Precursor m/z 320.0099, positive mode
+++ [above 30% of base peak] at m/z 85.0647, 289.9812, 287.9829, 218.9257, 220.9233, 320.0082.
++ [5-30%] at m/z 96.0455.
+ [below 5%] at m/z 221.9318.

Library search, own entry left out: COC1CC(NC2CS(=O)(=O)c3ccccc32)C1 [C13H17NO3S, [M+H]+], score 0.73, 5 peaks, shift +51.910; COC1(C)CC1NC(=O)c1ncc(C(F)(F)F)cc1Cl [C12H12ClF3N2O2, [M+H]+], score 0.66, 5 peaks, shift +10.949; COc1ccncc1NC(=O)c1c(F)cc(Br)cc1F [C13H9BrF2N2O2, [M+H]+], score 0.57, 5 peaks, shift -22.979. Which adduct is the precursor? [M+H-H2O]+. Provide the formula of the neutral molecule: C12H14BrF2NO3. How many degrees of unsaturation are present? 5. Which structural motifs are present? amide; alcohol; methoxy; benzene ring; aryl fluoride; aryl bromide. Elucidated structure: COCC(C)(O)CNC(=O)c1c(F)cc(Br)cc1F. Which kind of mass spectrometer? Bruker timsTOF Pro 2. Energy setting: 20 eV. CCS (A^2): 155.2.
